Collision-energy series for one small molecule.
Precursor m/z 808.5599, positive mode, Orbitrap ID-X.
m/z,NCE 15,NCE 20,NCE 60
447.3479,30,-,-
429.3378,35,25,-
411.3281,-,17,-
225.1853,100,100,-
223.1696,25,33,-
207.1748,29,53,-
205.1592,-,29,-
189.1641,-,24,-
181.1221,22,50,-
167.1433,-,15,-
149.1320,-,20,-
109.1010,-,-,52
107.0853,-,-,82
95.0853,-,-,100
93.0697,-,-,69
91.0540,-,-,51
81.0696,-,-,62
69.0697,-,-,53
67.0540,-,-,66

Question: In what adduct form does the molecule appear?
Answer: [M+NH4]+
Question: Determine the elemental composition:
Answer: C45H74O11
Question: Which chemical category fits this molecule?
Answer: Phenylpropanoids and polyketides > Macrolides and analogues
Question: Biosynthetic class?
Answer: Polyketides > Macrolides
Question: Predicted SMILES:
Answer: CCC1C=CC=CCC(C)C(O)C(C)(O)C(=O)C(C)C(O)C(C)C(=O)C(C)C(O)C(C)C=CC(=O)OC2C(C)C(CC1)OC1(CCC(C)C(CC(C)O)O1)C2C
Question: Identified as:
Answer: Oligomycin A
